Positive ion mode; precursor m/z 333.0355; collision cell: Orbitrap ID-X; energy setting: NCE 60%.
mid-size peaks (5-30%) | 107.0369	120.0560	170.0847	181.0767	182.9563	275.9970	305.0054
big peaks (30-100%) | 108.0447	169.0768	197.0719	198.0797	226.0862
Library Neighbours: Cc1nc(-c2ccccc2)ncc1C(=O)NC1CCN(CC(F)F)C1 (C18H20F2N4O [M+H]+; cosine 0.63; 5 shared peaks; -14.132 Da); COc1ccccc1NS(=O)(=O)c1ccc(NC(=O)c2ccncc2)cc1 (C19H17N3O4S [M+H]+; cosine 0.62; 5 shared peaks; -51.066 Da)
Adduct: [M+H]+
Formula: C14H13BrN4O
Precursor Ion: C14H14BrN4O+
